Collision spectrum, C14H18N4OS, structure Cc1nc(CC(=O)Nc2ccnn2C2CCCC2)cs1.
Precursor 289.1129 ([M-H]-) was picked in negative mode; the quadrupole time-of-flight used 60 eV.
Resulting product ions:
**S (> 30 %)** 70.9967
**M (5–30 %)** 82.0405 [C3H4N3-] 108.0196 [C4H2N3O-]
**W (≤ 5 %)** 82.0433 108.0237
Collision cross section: 174.9
